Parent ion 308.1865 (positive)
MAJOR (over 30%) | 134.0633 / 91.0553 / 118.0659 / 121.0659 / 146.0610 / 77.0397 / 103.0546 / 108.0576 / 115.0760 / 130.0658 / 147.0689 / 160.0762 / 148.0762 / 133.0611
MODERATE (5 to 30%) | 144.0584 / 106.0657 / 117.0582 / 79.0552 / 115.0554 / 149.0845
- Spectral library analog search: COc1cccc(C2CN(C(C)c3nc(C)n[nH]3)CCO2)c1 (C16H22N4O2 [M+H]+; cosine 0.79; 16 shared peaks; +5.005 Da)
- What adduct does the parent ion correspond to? [M+H]+
- Based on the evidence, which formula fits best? C17H25NO4
- Molecular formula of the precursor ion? C17H26NO4+
- Give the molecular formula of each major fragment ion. 121.0659 C8H9O+; 118.0659 C8H8N+; 91.0553 C7H7+
- Diagnostic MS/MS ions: 91.0553 = benzyl/tropylium, 77.0397 = phenyl
- Structure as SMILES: COc1cccc(C2CN(CCC(C)(C)C(=O)O)CCO2)c1
- Instrument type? Bruker timsTOF Pro 2
- Energy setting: 60 eV
- Collision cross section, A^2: 177.5
